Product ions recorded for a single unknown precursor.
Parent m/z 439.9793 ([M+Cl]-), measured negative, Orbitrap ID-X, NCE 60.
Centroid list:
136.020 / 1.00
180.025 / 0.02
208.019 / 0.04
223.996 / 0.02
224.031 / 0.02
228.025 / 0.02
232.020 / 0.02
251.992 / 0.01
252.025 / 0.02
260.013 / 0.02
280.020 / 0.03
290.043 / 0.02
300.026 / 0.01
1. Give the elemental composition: C16H8F5NO4S
2. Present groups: sulfone, alcohol, nitrile, benzene ring, aryl fluoride
3. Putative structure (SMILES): N#Cc1cc(F)cc(Oc2ccc3c(c2C(F)F)C(O)C(F)(F)S3(=O)=O)c1
4. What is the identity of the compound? HIF-2alpha-IN-1
